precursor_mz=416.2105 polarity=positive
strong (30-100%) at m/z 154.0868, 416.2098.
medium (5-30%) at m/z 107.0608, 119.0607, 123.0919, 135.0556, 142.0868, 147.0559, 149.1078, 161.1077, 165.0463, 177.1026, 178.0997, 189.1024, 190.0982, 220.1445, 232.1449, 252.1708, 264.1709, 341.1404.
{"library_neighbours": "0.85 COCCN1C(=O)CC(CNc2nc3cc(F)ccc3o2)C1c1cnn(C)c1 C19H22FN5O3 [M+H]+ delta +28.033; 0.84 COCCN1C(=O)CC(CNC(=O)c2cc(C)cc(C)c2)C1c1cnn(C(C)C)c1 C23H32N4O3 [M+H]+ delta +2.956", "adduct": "[M+H]+", "formula": "C21H26FN5O3", "fragments": "264.1709 C14H22N3O2+; 165.0463 C8H6FN2O+; 154.0868 C8H12NO2+", "smiles": "c1c(F)ccc2oc(NCC3CC(=O)N(CCOC)C3c3cnn(C(C)C)c3)nc12", "instrument": "Bruker timsTOF Pro 2", "collision_energy": "stepped 20/40/60 eV", "ccs": "202.6"}
